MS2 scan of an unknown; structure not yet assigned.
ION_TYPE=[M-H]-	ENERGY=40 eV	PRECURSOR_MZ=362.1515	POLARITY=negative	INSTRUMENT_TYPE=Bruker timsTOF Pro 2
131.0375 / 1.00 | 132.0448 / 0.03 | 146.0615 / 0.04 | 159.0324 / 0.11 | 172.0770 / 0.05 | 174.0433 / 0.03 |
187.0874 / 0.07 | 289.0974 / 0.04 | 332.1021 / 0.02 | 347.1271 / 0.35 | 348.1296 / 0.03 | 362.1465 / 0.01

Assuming [M-H]-, subtracting the adduct gives 362.1515 + 1.0073 = 363.1588 Da for the neutral.
Formula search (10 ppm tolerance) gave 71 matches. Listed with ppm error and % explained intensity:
C14H21N9OS -0.6 ppm, 98%
C21H21N3O3 +1.3 ppm, 98%
C11H19F2N9O3 +2.4 ppm, 98%
C16H22ClN7O +3.7 ppm, 98%
C15H22N7O2P +4.2 ppm, 98%
Equal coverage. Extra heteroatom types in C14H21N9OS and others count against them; C21H21N3O3 stands (+1.3 ppm, RDBE 13).
How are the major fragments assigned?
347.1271 C20H17N3O3-, loss of a methyl radical (CH3)
289.0974 C18H13N2O2-, loss of C3H7NO
187.0874 C11H11N2O-, loss of C10H9NO2
172.0770 C11H10NO-, loss of C10H10N2O2
159.0324 C9H5NO2-, loss of C12H15N2O
146.0615 C9H8NO-, loss of C12H12N2O2
131.0375 C8H5NO-, loss of C13H15N2O2
Structural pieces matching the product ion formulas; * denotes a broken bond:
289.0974 *c1ccc(C(C)NC(=O)c2cc3ccc(OC)cc3[nH]2)cc1*
187.0874 *NC(C)c1ccc2c(c1)CCC(=O)N2
172.0770 *C(C)c1ccc2c(c1)CCC(=O)N2
159.0324 *Oc1ccc2cc(C(*)=O)[nH]c2c1
Final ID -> COc1ccc2cc(C(=O)NC(C)c3ccc4c(c3)CCC(=O)N4)[nH]c2c1 | C21H21N3O3
